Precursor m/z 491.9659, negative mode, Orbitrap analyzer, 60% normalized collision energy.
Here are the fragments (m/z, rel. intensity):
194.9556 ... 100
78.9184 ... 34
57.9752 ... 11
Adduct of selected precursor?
[M-H]-
Elemental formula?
C22H12BrN3O4S
Deduced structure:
N=C1SC(=Cc2ccc(-c3ccc4c(c3)C(=O)NC4=O)o2)C(=O)N1c1ccc(Br)cc1
Name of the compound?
Bioymifi
